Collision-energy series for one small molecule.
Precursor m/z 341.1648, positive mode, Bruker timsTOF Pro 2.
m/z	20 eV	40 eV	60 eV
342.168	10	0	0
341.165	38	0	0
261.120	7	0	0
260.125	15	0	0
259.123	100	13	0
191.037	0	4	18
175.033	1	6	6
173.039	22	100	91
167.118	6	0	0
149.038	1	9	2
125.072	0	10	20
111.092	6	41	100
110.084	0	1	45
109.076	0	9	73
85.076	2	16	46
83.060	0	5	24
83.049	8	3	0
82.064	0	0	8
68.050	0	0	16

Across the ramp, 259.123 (C10H19N4O2S+) is the base peak at the low end and 111.092 (C6H11N2+) at the high end.
State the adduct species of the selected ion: [M+H]+. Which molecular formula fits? C15H24N4O3S. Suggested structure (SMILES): Cc1nn(C)c(C)c1S(=O)(=O)N1CCN(C(=O)C2CCC2)CC1. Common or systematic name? 1-cyclobutanecarbonyl-4-[(1,3,5-trimethyl-1H-pyrazol-4-yl)sulfonyl]piperazine.
